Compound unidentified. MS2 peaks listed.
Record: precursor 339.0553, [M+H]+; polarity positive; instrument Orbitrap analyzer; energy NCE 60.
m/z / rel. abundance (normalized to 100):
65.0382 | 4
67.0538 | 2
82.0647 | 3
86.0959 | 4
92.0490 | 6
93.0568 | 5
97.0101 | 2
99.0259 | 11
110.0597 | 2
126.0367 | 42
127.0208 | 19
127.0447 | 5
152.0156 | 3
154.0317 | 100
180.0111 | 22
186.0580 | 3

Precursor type [M+H]+; M(neutral) = 339.0553 - 1.0073 = 338.0480 Da.
Elemental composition C15H15ClN2O3S (-3.5 ppm, RDBE 9), picked from 57 formulas within 5 ppm.
Assigned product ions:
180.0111 C8H6NO2S+, loss of C7H10ClNO
154.0317 C7H8NOS+, loss of C8H8ClNO2
127.0447 C6H9NS+, loss of C9H7ClNO3
127.0208 C6H7OS+, loss of C9H9ClN2O2
126.0367 C6H8NS+, loss of C9H8ClNO3
93.0568 C6H7N+, loss of C9H9ClNO3S
92.0490 C6H6N+, loss of C9H10ClNO3S
Annotation: COC(=O)c1c(NC(=O)Nc2cccc(Cl)c2)sc(C)c1C, C15H15ClN2O3S
